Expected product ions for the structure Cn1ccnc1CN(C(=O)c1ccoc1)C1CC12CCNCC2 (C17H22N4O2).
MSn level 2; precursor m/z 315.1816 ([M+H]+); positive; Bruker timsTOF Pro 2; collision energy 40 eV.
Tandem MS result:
strong (>30%): 95.013 [C5H3O2+] 95.061 [C5H7N2+]
medium (5-30%): 122.097 [C8H12N+]
weak (<5%): 110.096 [C7H12N+]
CCS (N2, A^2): 172.3
